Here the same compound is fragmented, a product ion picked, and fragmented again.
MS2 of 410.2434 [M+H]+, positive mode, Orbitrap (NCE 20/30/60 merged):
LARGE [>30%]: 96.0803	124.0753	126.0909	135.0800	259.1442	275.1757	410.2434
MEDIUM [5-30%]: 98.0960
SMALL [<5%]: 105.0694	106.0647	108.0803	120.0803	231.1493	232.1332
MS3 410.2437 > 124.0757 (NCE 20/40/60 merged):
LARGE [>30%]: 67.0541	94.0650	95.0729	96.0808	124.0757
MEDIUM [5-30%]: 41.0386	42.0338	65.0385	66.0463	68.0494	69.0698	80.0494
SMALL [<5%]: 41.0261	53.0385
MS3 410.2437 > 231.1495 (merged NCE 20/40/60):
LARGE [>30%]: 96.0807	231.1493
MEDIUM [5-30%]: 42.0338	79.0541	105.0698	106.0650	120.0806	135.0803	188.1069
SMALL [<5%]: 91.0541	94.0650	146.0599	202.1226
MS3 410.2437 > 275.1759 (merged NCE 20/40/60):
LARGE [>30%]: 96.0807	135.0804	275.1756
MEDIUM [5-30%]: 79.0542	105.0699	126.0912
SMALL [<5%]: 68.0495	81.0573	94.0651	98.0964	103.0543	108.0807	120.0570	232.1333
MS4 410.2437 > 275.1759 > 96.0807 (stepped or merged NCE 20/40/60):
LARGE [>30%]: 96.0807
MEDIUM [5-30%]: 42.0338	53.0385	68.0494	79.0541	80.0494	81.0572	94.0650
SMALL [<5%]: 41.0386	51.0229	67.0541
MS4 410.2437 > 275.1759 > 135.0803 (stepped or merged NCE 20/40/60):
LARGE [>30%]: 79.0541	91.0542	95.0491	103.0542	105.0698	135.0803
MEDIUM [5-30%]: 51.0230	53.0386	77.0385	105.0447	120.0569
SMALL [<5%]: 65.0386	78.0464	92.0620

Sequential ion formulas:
C24H32N3O3+ -(C17H22N2O2)-> C7H10NO+
C24H32N3O3+ -(C10H13NO2)-> C14H19N2O+
C24H32N3O3+ -(C8H9NO)-> C16H23N2O2+ -(C10H13NO2)-> C6H10N+
C24H32N3O3+ -(C8H9NO)-> C16H23N2O2+ -(C7H12N2O)-> C9H11O+
Best-fit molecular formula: C24H31N3O3. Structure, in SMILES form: COc1ccc(CCNC(=O)C2CCN(CC(=O)Nc3ccc(C)cc3)CC2)cc1.
